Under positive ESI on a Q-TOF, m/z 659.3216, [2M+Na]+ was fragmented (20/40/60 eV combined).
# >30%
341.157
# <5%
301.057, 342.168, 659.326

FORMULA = C14H21F3N4O
